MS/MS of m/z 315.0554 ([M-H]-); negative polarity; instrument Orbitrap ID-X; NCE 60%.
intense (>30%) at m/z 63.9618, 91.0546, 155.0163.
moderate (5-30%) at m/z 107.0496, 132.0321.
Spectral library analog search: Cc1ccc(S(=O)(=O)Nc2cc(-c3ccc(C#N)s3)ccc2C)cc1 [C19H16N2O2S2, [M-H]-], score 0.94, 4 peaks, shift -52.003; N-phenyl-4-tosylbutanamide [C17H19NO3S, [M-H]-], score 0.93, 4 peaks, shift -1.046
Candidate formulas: C13H14ClFN2O4 (+0.2 ppm), C14H12N4O3S (-1.1 ppm), C14H9F5N2O (-2.6 ppm), C14H10ClFN6 (-4.0 ppm), C15H13N2O4P (+4.4 ppm); 37 CHNOPSFCl formulas within 5 ppm
Formula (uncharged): C14H12N4O3S
Assign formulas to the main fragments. 63.9618 O2S-
What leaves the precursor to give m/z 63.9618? C14H11N4O
Please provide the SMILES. Cc1ccc(S(=O)(=O)Nn2nnc3ccccc3c2=O)cc1
Which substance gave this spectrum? 4-methyl-N-(4-oxo-1,2,3-benzotriazin-3(4H)-yl)benzenesulfonamide
